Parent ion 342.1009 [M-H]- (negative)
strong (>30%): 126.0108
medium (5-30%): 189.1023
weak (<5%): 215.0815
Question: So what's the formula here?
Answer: C18H18ClN3O2
Question: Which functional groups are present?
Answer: lactam, urea, benzene ring, aryl chloride
Question: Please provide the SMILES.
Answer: O=C(Nc1cccc(N2CCCCC2=O)c1)Nc1ccccc1Cl
Question: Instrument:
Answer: Orbitrap ID-X
Question: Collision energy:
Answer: 20% (normalized)
